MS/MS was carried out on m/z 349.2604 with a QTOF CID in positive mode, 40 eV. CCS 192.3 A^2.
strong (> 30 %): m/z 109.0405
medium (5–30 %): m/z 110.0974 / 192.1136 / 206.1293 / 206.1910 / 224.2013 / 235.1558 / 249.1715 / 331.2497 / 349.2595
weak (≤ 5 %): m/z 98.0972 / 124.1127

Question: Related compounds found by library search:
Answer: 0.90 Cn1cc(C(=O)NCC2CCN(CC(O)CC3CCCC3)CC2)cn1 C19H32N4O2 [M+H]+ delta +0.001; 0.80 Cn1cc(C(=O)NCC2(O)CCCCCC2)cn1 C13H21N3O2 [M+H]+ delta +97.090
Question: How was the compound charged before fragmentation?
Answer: [M+H]+
Question: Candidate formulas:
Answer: C16H33FN4O3 (-1.6 ppm), C19H32N4O2 (+1.7 ppm), C12H29FN10O (+6.1 ppm), C14H30F2N8 (-8.7 ppm), C15H28N10 (+9.4 ppm); 15 CHNOPSFCl formulas within 10 ppm
Question: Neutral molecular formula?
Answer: C19H32N4O2
Question: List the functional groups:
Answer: amide, alcohol, tertiary amine, piperidine, pyrazole
Question: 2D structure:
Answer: Cn1cc(C(=O)NCC2CCN(CC(O)C3CCCCC3)CC2)cn1
Question: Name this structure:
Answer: N-{[1-(2-cyclohexyl-2-hydroxyethyl)piperidin-4-yl]methyl}-1-methyl-1H-pyrazole-4-carboxamide
